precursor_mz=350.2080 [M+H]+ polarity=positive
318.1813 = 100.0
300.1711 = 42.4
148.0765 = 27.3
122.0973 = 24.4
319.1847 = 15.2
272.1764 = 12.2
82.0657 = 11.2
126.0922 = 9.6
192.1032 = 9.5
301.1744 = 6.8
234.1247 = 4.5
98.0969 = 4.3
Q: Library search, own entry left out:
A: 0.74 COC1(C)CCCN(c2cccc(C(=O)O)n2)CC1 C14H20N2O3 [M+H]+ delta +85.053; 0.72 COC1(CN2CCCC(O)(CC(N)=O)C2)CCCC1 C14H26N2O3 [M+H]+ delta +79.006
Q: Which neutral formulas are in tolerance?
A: C18H33ClFNS (+0.3 ppm), C18H27N3O4 (+1.6 ppm), C13H27F4N3O3 (+5.4 ppm), C17H30F2NO2P (+7.2 ppm); 29 CHNOPSFCl formulas within 10 ppm
Q: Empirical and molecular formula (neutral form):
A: C18H27N3O4
Q: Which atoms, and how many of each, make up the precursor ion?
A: C18H28N3O4+
Q: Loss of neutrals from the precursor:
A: CH4O (methanol) to 318.1813
Q: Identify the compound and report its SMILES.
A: C=CC(O)C(=O)N1CCC(Cc2nc(C3(OC)CCCC3)no2)CC1
Q: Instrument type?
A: Bruker timsTOF Pro 2
Q: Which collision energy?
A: stepped 20/40/60 eV
Q: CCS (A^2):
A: 176.1
